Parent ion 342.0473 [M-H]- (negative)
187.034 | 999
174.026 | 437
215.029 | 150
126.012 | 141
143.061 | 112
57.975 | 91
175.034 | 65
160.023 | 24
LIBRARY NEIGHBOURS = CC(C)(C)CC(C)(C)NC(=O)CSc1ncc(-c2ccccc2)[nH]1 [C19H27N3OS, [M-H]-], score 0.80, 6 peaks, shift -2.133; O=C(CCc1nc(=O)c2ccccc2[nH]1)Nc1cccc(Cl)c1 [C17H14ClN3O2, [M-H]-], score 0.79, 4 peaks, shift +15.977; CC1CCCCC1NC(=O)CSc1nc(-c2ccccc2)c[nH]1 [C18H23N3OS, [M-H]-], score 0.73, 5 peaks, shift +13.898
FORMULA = C17H14ClN3OS
FRAGMENTS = 215.029 C11H7N2OS-, 187.034 C10H7N2S-, 175.034 C9H7N2S-, 174.026 C9H6N2S-, 143.061 C9H7N2-, 126.012 C6H5ClN-, 57.975 CNS-
GROUPS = amide, thioether, benzene ring, imidazole, aryl chloride
SMILES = O=C(CSc1ncc(-c2ccccc2)[nH]1)Nc1cccc(Cl)c1
INSTRUMENT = Orbitrap ID-X
COLLISION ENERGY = NCE 60%
